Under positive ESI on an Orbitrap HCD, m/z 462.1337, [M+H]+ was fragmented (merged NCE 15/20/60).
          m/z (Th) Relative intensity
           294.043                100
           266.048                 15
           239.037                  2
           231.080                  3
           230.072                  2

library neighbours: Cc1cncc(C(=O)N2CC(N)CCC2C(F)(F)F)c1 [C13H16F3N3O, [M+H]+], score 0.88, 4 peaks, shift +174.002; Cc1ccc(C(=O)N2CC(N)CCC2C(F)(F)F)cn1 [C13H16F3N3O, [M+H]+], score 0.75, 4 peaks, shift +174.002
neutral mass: 461.1255
formula: C24H20ClN5O3
fragments: 294.043 C16H9ClN3O+, 266.048 C15H9ClN3+
groups: amide; methoxy; pyridine; aryl chloride
smiles: COc1ccc(CNC(=O)c2cc(-c3cncc(Cl)c3)cnc2-c2ccccn2)nc1OC
